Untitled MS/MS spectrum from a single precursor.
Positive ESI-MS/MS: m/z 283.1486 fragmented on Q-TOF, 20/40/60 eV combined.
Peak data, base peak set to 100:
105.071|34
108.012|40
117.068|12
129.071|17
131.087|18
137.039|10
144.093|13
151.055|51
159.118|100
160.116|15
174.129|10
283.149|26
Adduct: [M+H]+
Formula: C14H22N2O2S
Smiles: Cc1ccccc1C1CC(C)N(S(=O)(=O)N(C)C)C1
